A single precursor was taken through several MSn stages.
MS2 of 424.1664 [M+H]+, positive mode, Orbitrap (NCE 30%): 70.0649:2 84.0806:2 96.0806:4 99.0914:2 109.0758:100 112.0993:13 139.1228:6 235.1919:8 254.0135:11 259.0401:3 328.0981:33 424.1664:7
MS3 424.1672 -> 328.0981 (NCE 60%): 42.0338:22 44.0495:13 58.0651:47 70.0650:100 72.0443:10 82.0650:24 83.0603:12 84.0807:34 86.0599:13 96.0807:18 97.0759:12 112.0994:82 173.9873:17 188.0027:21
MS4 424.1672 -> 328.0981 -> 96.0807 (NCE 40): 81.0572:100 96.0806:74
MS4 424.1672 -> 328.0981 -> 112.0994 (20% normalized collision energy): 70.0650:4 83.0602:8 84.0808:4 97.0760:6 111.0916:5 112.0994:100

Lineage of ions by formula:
C20H28Cl2N5O+ -(C5H8N2)-> C15H20Cl2N3O+ -(C9H10Cl2N2O)-> C6H10N+
C20H28Cl2N5O+ -(C5H8N2)-> C15H20Cl2N3O+ -(C9H8Cl2NO)-> C6H12N2+
What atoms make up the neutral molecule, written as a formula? C20H27Cl2N5O
SMILES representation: CCn1ccnc1CN1CCCN(C(C)C(=O)Nc2cccc(Cl)c2Cl)CC1
State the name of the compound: N-(2,3-dichlorophenyl)-2-{4-[(1-ethyl-1H-imidazol-2-yl)methyl]-1,4-diazepan-1-yl}propanamide
